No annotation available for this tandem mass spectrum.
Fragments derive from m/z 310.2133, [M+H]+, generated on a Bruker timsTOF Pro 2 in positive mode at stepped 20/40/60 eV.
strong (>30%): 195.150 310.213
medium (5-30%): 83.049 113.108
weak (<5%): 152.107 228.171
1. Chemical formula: C16H27N3O3
2. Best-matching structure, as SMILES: CC1CC1C(=O)N1CCN(C(C)C(=O)N2CCOCC2)CC1
